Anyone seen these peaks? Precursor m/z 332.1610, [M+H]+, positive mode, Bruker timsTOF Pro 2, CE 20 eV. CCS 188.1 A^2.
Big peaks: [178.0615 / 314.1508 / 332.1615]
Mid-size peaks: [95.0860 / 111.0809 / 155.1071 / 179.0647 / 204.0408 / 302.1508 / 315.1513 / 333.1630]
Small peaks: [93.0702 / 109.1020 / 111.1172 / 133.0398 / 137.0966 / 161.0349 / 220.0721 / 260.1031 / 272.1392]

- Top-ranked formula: C17H21N3O4
- What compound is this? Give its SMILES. CCC1CC(CC(=O)Nc2ccc3oc(C(N)=O)nc3c2)CCO1
